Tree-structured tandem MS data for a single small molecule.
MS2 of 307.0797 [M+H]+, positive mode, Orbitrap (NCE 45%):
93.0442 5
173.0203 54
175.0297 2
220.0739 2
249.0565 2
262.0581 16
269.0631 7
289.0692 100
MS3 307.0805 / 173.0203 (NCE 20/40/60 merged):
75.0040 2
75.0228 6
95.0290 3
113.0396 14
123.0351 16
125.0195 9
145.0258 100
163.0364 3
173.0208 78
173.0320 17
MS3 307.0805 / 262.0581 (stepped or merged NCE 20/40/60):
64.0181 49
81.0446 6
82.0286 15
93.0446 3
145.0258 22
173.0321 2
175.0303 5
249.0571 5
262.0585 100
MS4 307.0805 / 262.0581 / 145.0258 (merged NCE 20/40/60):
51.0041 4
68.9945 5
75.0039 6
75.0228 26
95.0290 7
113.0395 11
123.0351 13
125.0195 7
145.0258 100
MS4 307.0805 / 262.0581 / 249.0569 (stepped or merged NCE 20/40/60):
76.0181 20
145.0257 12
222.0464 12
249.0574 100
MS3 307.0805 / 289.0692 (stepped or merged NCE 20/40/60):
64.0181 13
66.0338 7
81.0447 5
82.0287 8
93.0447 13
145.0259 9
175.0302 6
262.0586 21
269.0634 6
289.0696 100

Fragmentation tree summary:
C14H10F3N4O+, minus C6H6N4 gives C8H4F3O+
C14H10F3N4O+, minus CH3NO gives C13H7F3N3+, minus C6H3N3 gives C7H4F3+
C14H10F3N4O+, minus H2O gives C14H8F3N4+
Anyone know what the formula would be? C14H9F3N4O. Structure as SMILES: O=C(Nc1cccn2cnnc12)c1cccc(C(F)(F)F)c1. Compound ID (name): N-{[1,2,4]TRIAZOLO[4,3-A]PYRIDIN-8-YL}-3-(TRIFLUOROMETHYL)BENZAMIDE.
